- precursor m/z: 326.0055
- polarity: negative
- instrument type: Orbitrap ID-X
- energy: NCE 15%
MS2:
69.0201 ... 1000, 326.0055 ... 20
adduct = [M-H]-
neutral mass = 327.0131
formula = C11H11BrFN5O
precursor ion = C11H10BrFN5O-
fragments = 69.0201 CHN4-
groups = amide; benzene ring; aryl fluoride; aryl bromide
smiles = Cc1c(Br)cc(F)cc1C(=O)NCCn1ncnn1
